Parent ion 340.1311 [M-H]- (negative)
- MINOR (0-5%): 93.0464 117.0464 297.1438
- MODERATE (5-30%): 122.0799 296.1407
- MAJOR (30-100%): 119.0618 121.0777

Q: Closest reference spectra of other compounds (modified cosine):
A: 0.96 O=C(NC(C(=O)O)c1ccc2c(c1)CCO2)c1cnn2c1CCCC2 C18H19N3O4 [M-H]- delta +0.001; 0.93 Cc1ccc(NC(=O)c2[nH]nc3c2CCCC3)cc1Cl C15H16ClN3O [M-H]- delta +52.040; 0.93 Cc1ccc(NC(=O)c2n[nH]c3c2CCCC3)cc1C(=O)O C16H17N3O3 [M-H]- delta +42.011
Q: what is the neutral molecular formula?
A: C18H19N3O4
Q: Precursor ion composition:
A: C18H18N3O4-
Q: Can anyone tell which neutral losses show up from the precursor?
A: CO2 (carbon dioxide) to 296.1407
Q: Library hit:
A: 2-(2,3-dihydro-1-benzofuran-5-yl)-2-[(4,5,6,7-tetrahydro-1H-indazol-3-yl)formamido]acetic acid
Q: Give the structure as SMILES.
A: O=C(NC(C(=O)O)c1ccc2c(c1)CCO2)c1n[nH]c2c1CCCC2
Q: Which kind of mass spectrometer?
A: Bruker timsTOF Pro 2
Q: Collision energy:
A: 40 eV
Q: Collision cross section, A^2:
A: 191.5
